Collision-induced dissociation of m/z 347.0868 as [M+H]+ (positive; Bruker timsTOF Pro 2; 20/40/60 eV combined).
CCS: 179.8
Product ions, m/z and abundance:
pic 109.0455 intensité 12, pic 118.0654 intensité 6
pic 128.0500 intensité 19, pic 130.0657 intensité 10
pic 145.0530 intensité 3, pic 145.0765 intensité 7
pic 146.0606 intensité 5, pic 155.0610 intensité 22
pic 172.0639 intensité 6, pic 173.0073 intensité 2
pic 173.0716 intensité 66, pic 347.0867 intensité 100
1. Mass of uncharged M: 346.0787
2. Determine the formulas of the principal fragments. 146.0606 C9H8NO+, 145.0765 C9H9N2+, 128.0500 C9H6N+, 118.0654 C8H8N+, 109.0455 C7H6F+
3. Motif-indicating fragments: 109.0455 = fluorobenzyl
4. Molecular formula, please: C17H15FN2O3S
5. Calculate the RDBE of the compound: 11
6. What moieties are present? sulfonamide, benzene ring, pyridine, aryl fluoride
7. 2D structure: Cc1cc(F)ccc1S(=O)(=O)NCc1cc(=O)[nH]c2ccccc12
